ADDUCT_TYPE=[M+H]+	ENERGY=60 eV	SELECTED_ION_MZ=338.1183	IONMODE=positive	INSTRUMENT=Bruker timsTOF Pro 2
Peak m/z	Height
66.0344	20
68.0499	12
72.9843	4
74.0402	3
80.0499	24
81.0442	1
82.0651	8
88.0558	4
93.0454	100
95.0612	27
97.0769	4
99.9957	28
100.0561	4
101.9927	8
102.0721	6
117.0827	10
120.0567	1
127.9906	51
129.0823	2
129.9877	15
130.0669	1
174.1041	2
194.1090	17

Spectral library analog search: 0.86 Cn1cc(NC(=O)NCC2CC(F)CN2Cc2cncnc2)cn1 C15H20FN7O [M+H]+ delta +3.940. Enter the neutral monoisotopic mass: 337.1106. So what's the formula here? C15H17ClFN5O. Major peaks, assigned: 127.9906 C5H3ClNO+; 80.0499 C5H6N+; 66.0344 C4H4N+. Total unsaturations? 9. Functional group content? amide, tertiary amine, pyrrolidine, pyrimidine, aryl chloride. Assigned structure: O=C(NCC1CC(F)CN1Cc1cncnc1)c1cc(Cl)c[nH]1. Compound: 4-chloro-N-{[(2S,4S)-4-fluoro-1-[(pyrimidin-5-yl)methyl]pyrrolidin-2-yl]methyl}-1H-pyrrole-2-carboxamide.
